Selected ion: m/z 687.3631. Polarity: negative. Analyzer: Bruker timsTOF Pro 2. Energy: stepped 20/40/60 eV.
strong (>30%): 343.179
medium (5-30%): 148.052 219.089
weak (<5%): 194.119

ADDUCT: [2M-H]-
FORMULA: C18H24N4O3
FRAGMENTS: 343.179 C18H23N4O3-, 219.089 C10H11N4O2-, 148.052 C7H6N3O-
SMILES: CC(NC(=O)CC1CCCCC1)C(=O)Nc1ccc2[nH]c(=O)[nH]c2c1
NAME: 2-(2-cyclohexylacetamido)-N-(2-oxo-2,3-dihydro-1H-1,3-benzodiazol-5-yl)propanamide
